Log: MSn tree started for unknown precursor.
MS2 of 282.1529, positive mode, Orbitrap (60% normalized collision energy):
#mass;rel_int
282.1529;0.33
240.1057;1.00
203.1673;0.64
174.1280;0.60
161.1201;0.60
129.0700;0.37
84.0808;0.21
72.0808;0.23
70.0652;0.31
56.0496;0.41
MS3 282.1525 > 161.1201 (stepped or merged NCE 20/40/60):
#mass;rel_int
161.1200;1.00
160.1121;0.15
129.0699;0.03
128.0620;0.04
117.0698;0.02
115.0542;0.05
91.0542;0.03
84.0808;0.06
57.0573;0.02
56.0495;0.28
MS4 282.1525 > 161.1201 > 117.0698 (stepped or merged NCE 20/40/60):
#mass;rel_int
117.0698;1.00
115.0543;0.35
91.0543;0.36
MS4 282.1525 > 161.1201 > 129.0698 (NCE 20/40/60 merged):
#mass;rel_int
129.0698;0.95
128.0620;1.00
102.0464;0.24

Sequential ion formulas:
C15H24NO2S+ -(C4H9O2S)-> C11H15N+ -(C2H6N)-> C9H9+
C15H24NO2S+ -(C4H9O2S)-> C11H15N+ -(CH6N)-> C10H9+
Adduct: [M+H]+
Formula: C15H23NO2S
Name: Pridopidine
Smiles: CCCN1CCC(c2cccc(S(C)(=O)=O)c2)CC1
